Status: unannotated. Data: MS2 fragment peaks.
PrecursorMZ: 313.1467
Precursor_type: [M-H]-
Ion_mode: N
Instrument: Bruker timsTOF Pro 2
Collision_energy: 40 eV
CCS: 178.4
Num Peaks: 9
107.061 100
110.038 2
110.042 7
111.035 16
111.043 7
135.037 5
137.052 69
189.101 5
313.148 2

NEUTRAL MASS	314.1543
PRECURSOR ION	C17H18FN4O-
FRAGMENTS	137.052 C7H6FN2-; 111.035 C5H4FN2-; 107.061 C6H7N2-
FORMULA	C17H19FN4O
RDBE	10
GROUPS	amide; pyridine; piperidine; aryl fluoride
SMILES	c1(NC(=O)C2CCCN(c3ccc(F)cn3)C2)ccc(C)cn1
